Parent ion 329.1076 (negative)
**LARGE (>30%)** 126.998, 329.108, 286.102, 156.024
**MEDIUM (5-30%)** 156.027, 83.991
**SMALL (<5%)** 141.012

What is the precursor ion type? [M-H]-. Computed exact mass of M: 330.1150. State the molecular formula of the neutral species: C16H18N4O2S. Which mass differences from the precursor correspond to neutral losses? CHNO (isocyanic acid) to 286.102. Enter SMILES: O=C(NCc1nc(C(N)=O)cs1)NC1CCCc2ccccc21. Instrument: Bruker timsTOF Pro 2. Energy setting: 20 eV. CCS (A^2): 176.7.
